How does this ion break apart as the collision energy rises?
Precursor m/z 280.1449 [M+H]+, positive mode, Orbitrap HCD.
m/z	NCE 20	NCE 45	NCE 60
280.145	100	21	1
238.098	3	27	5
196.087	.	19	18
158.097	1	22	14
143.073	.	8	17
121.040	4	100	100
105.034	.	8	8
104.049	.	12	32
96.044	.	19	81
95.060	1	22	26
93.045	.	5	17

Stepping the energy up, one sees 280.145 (C17H18N3O+) lose its lead to 121.040 (C6H5N2O+).
{"fragments": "238.098 C14H12N3O+; 121.040 C6H5N2O+; 95.060 C5H7N2+; 93.045 C5H5N2+", "formula": "C17H17N3O", "smiles": "c1(-c2[nH]n(-c3ccccn3)c(=O)c2CCC)ccccc1"}
